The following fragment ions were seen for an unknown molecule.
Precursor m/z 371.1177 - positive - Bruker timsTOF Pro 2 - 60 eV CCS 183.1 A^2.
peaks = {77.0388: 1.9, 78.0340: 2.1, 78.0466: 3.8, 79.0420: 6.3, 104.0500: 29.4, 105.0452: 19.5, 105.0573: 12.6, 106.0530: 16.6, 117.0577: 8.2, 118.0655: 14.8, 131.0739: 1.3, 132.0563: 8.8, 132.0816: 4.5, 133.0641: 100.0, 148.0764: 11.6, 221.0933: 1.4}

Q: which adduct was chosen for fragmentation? [M+H]+
MONOISOTOPIC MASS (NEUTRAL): 370.1100
Formula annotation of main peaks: 148.0764 C9H10NO+; 132.0816 C9H10N+; 132.0563 C7H6N3+; 118.0655 C8H8N+; 117.0577 C8H7N+; 105.0573 C7H7N+; 104.0500 C7H6N+; 79.0420 C5H5N+
Any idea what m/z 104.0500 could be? C7H6N+
Molecular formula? C18H18N4O3S
Please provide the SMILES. c12[nH]ncc1cccc2NS(=O)(=O)c1ccc2c(c1)CC(C)N2C(C)=O
Compound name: 1-acetyl-N-(1H-indazol-7-yl)-2-methyl-2,3-dihydro-1H-indole-5-sulfonamide
